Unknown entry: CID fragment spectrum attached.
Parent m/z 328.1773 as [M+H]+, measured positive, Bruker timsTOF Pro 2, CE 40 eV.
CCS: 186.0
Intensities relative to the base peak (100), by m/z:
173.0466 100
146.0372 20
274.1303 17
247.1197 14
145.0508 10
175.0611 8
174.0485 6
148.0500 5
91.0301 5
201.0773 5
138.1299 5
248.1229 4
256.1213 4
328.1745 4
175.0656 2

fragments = 256.1213 C13H14N5O+, 173.0466 C8H5N4O+, 138.1299 C9H16N+, 91.0301 C5H3N2+
formula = C17H21N5O2
rdbe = 10
smiles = O=C(c1ccc(-n2cncn2)nc1)N1CCC(OCC2CC2)CC1
